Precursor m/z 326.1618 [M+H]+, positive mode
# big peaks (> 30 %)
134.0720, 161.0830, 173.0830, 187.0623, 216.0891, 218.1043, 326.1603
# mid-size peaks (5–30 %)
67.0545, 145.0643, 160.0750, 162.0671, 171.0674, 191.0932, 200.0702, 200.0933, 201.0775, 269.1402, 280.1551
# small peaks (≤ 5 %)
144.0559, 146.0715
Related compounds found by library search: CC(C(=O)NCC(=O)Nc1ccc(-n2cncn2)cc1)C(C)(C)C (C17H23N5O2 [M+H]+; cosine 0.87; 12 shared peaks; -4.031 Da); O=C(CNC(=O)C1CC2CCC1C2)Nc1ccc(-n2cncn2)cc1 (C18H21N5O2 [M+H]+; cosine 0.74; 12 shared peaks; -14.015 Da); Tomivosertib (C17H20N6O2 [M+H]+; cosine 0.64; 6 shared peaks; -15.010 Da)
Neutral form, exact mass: 325.1539
Identify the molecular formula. C17H19N5O2
Top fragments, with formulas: 218.1043 C10H12N5O+, 216.0891 C10H10N5O+, 201.0775 C10H9N4O+, 200.0702 C12H10NO2+, 187.0623 C9H7N4O+, 173.0830 C9H9N4+, 161.0830 C8H9N4+, 67.0545 C5H7+
Substructures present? amide, benzene ring
Q: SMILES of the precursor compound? O=C(CC1C=CCC1)NCC(=O)Nc1ccc(-n2cncn2)cc1
MS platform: Bruker timsTOF Pro 2
Energy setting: 40 eV
CCS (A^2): 192.6
